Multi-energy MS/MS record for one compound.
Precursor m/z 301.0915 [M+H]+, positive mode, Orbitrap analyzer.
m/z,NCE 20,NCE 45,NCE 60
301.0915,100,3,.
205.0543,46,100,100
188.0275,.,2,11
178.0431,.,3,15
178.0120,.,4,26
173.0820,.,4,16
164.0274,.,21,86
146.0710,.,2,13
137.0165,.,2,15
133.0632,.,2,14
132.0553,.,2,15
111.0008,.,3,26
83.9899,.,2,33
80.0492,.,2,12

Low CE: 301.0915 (C15H14FN4S+) most intense. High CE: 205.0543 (C9H9N4S+) most intense.
Formula: C15H13FN4S
Smiles: Cc1cc(C)n(-c2nccnc2Sc2ccccc2F)n1
